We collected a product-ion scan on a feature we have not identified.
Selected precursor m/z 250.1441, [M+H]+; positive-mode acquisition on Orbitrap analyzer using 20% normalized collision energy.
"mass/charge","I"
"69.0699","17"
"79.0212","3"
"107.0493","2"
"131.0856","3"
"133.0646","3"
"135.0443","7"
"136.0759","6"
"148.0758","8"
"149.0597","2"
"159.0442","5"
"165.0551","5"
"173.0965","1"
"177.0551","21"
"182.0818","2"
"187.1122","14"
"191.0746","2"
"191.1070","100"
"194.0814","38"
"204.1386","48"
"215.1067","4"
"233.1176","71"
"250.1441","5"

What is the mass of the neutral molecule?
249.1365
Give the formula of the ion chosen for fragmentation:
C14H20NO3+
Label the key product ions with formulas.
233.1176 C14H17O3+, 204.1386 C13H18NO+, 191.1070 C12H15O2+
Formula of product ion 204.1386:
C13H18NO+
What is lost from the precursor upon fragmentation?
H3N (ammonia) to 233.1176, CH2O2 (formic acid (or H2O + CO)) to 204.1386
Diagnostic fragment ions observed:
136.0759 = tyrosine immonium, 69.0699 = prenyl cation
What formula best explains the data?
C14H19NO3
Double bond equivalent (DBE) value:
6
State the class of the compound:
Organic acids and derivatives > Carboxylic acids and derivatives > Amino acids, peptides, and analogues
Identify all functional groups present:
carboxylic acid, phenol, primary amine, benzene ring, prenyl
Compound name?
3-dimethylallyl-l-tyrosine
Best-matching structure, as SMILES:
CC(C)=CCc1cc(CC(N)C(=O)O)ccc1O
